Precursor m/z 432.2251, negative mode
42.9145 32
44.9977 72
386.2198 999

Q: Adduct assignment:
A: [M+HCOO]-
Q: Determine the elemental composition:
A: C20H29N5O3
Q: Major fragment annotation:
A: 386.2198 C20H28N5O3-
Q: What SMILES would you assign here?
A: CC(C)(C)NC(=O)c1cccc(NC(=O)N2CCC(N3CCNC3=O)CC2)c1
Q: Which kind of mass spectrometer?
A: Orbitrap ID-X
Q: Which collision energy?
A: NCE 20
